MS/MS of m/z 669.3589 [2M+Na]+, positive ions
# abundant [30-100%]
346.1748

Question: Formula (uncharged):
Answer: C16H25N3O4
Question: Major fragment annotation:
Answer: 346.1748 C16H25N3NaO4+
Question: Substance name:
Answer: 2-{3-hydroxy-1-[5-methyl-2-(propan-2-yl)-1,3-oxazole-4-carbonyl]piperidin-3-yl}-N-methylacetamide
Question: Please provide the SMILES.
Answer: N(C)C(=O)CC1(O)CCCN(C(=O)c2nc(C(C)C)oc2C)C1
Question: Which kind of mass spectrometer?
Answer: Bruker timsTOF Pro 2
Question: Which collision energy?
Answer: 40 eV
Question: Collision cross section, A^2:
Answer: 251.3
